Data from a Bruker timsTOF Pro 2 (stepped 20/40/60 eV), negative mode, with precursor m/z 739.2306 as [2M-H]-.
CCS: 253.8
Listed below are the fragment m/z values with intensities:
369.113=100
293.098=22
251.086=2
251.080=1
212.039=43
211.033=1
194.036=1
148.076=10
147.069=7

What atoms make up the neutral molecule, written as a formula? C16H22N2O6S. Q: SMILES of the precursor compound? COCC1(C(=O)O)CCCN1S(=O)(=O)c1cc(NC(C)=O)ccc1C.
